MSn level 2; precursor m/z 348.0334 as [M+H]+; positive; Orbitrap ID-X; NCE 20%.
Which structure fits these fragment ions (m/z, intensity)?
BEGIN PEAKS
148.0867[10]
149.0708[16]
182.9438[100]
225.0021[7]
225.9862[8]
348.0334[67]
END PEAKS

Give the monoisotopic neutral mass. 347.0269
Which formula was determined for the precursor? C15H15BrN3O2+
What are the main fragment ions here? 225.9862 C9H9BrNO+; 225.0021 C9H10BrN2+; 182.9438 C7H4BrO+; 149.0708 C8H9N2O+; 148.0867 C8H10N3+
Interpret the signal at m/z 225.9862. C9H9BrNO+
Mass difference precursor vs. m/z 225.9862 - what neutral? C6H6N2O
Neutral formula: C15H14BrN3O2
Calculate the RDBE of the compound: 10
Contained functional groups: amide; benzene ring; pyridine; aryl bromide
Inferred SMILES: O=C(NCCNC(=O)c1ccccc1Br)c1ccncc1
